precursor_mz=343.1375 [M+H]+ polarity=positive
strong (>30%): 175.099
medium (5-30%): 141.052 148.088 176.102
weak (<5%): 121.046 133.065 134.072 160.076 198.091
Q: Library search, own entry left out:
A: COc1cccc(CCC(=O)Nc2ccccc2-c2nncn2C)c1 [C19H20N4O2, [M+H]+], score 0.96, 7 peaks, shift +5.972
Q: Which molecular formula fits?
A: C18H16F2N4O
Q: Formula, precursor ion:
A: C18H17F2N4O+
Q: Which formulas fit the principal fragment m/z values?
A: 141.052 C8H7F2+
Q: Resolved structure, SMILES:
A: Cn1cnnc1-c1ccccc1NC(=O)CCc1cc(F)ccc1F
Q: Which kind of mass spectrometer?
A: Bruker timsTOF Pro 2
Q: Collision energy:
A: 40 eV
Q: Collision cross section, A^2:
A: 170.9
